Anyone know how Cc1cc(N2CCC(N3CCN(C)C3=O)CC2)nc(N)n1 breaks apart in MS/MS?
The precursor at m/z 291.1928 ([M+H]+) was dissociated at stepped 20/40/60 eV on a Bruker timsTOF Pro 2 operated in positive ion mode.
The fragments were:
LARGE at m/z 291.1934 [C14H23N6O+] 137.0825 [C6H9N4+].
MEDIUM at m/z 191.1295 [C10H15N4+] 163.0982 [C8H11N4+] 139.0870 [C7H11N2O+] 108.0559 [C5H6N3+].
Collision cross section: 172.8
